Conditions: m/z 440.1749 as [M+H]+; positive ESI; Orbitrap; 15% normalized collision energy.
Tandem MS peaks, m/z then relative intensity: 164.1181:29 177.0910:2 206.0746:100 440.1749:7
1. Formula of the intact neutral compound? C22H25N5O3S
2. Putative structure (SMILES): c1cc(OC)cc2c(NC(=S)N3CCN(c4ccccn4)CC3)c(C(=O)OCC)[nH]c12
3. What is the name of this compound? ETHYL 5-METHOXY-3-{[4-(PYRIDIN-2-YL)PIPERAZINE-1-CARBOTHIOYL]AMINO}-1H-INDOLE-2-CARBOXYLATE
